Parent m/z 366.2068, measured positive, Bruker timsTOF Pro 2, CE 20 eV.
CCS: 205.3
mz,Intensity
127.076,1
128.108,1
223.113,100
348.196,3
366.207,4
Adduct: [M+H]+
Neutral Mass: 365.1991
Candidate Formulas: C15H29ClFN5O2 (+0.4 ppm), C16H27N7OS (-0.7 ppm), C23H27NO3 (+1.2 ppm), C18H36ClNS2 (+4.8 ppm), C16H24FN7O2 (+5.4 ppm); 40 CHNOPSFCl formulas within 10 ppm
Formula: C23H27NO3
Smiles: O=C(NCc1ccc(-c2ccc3c(c2)CCCO3)cc1)C1CCC(O)CC1
